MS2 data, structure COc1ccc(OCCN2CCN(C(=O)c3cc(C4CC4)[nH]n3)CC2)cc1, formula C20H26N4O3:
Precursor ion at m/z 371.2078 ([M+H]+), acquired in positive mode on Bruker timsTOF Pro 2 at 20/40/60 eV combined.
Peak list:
Strong [30-100%]: 135.0558 / 371.2087. Medium [5-30%]: 77.0390 / 113.1078 / 134.0716 / 178.0979 / 204.1135 / 237.1600 / 328.1655. Weak [0-5%]: 68.0498 / 70.0656 / 108.0685 / 122.0841 / 151.0764 / 152.0821 / 190.0974 / 194.1173 / 247.1551.
Collision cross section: 201.8
